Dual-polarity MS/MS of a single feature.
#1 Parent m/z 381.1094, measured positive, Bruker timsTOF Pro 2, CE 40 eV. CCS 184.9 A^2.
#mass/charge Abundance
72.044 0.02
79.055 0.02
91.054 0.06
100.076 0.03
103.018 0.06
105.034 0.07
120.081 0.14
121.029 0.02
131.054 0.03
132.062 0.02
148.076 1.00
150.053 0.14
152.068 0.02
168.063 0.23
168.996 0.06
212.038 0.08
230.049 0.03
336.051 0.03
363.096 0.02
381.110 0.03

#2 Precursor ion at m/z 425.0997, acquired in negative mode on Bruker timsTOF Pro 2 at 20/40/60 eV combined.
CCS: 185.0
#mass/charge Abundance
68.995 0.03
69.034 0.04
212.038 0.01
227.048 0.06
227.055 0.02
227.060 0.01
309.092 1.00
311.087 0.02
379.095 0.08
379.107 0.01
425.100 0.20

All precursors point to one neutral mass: 380.1021 from 381.1094 as [M+H]+; 380.1015 from 425.0997 as [M+HCOO]-.
- Anyone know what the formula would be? C15H19F3N2O4S
- Assign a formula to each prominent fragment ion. from the [M+HCOO]- precursor, 379.095 C15H18F3N2O4S-; 309.092 C14H17N2O4S-; 69.034 C4H5O-; 68.995 CF3-
- Give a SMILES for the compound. CN(C)C(=O)c1cccc(S(=O)(=O)N2CCC(O)(C(F)(F)F)CC2)c1
